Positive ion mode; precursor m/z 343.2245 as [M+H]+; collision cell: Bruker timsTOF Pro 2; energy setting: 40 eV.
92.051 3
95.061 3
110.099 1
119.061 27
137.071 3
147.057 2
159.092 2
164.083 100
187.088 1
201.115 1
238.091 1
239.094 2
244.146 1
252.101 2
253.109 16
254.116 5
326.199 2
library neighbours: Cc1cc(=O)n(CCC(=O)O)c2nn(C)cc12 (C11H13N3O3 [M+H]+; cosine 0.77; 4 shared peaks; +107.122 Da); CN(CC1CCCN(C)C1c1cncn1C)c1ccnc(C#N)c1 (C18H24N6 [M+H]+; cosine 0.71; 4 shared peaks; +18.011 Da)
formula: C18H26N6O
fragments: 254.116 C14H14N4O+; 253.109 C14H13N4O+; 164.083 C8H10N3O+; 119.061 C7H7N2+; 95.061 C5H7N2+
rdbe: 9
smiles: c1cc(N(C)CC2CCCN(C)C2c2ccnn2C)cc(C(N)=O)n1
